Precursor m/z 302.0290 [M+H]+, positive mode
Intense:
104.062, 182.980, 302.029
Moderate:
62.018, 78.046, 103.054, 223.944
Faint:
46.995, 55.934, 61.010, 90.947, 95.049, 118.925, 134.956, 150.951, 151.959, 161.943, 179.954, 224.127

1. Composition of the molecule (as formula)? C14H12BrN3
2. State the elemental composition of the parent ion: C14H13BrN3+
3. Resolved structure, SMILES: N#Cc1cccnc1NCCc1ccc(Br)cc1
4. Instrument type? Orbitrap ID-X
5. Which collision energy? merged NCE 15/20/30/60
